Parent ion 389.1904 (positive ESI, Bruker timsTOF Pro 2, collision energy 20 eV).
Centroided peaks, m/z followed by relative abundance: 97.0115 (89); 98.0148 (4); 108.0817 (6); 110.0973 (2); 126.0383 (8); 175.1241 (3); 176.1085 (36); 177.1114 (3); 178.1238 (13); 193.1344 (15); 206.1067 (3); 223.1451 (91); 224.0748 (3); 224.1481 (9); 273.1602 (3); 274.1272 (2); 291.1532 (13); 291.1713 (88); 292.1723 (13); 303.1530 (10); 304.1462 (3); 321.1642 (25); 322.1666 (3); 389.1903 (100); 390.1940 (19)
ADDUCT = [M+H]+
FORMULA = C21H28N2O3S
SMILES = O=C(C1CC1)N1CCC2(CC1)CC2N(Cc1ccsc1)C(=O)C1CCCO1
NAME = (2R)-N-{6-cyclopropanecarbonyl-6-azaspiro[2.5]octan-1-yl}-N-[(thiophen-3-yl)methyl]oxolane-2-carboxamide
